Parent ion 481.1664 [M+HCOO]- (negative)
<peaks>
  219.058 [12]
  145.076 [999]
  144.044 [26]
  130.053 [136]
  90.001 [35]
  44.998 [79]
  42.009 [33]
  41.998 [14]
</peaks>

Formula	C22H24N6O2S
Rdbe	14
Class	Organoheterocyclic compounds > Azoles > Tetrazoles
Groups	amide, methoxy, thioether, benzene ring, indole
Smiles	CCc1ccccc1-n1nnnc1SCC(=O)NCCc1c[nH]c2cc(OC)ccc12
Instrument	Orbitrap ID-X
Collision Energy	NCE 60%
